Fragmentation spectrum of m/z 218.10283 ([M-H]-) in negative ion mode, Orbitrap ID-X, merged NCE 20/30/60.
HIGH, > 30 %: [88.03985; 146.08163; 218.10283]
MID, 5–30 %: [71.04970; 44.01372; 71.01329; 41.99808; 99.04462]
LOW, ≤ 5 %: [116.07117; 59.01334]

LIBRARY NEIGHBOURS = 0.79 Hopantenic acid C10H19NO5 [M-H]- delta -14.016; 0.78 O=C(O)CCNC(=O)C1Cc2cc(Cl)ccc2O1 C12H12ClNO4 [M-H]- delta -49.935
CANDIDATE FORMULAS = C9H17NO5 (-2.6 ppm), C5H13F4N5 (-2.7 ppm), C10H18FNOS (+3.6 ppm)
FORMULA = C9H17NO5
FRAGMENTS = 146.08163 C6H12NO3-, 99.04462 C5H7O2-, 88.03985 C3H6NO2-, 71.04970 C4H7O-, 71.01329 C3H3O2-, 44.01372 CH2NO-, 41.99808 CNO-
NP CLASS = Amino acids and Peptides / Small peptides
GROUPS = carboxylic acid, amide, alcohol
SMILES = CC(C)(CO)C(O)C(=O)NCCC(=O)O
NAME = pantothenic acid
REPORTED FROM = Caenorhabditis elegans
